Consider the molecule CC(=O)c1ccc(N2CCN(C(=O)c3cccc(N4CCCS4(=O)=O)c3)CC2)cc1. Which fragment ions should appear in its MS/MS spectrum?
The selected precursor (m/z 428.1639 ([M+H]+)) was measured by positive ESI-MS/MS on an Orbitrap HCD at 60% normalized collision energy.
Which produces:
224.0374	100
214.0531	14
150.0909	2
148.0753	3
147.0674	5
146.0596	4
132.0804	9
132.0441	11
131.0726	3
130.0647	2
122.0596	13
121.0519	3
120.0440	2
118.0647	3
117.0569	11
105.0695	12
104.0491	27
